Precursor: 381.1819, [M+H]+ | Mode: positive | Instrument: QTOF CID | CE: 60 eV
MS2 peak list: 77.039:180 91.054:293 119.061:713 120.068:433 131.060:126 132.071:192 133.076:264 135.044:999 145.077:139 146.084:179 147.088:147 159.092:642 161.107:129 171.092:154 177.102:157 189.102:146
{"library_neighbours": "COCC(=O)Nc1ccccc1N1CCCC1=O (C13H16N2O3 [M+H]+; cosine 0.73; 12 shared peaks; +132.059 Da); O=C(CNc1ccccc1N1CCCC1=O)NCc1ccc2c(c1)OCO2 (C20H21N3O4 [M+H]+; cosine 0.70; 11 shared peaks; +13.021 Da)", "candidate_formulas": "C14H26ClFN6O3 (+1.9 ppm), C22H24N2O4 (+2.7 ppm), C14H28N4O6S (+4.4 ppm), C9H24ClF3N10O (-7.6 ppm), C19H26ClFN4O (-8.7 ppm); 82 CHNOPSFCl formulas within 10 ppm", "formula": "C22H24N2O4", "smiles": "CC1(C)Cc2cccc(OCC(=O)Nc3ccccc3N3CCCC3=O)c2O1", "name": "2-[(2,2-dimethyl-2,3-dihydro-1-benzofuran-7-yl)oxy]-N-[2-(2-oxopyrrolidin-1-yl)phenyl]acetamide"}
